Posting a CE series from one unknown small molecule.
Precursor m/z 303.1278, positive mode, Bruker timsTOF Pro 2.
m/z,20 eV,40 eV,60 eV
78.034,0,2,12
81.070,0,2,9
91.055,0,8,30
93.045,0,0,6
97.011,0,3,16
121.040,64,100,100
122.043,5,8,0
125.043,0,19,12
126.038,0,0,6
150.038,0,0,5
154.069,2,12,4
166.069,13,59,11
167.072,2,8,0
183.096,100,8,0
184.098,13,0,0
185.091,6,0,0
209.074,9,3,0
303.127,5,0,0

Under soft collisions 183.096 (C9H15N2S+) leads; under hard collisions 121.040 (C6H5N2O+) leads.
Adduct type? [M+H]+. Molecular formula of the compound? C15H18N4OS. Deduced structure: Cc1nc2c(s1)CCCC2CNC(=O)Nc1cccnc1.
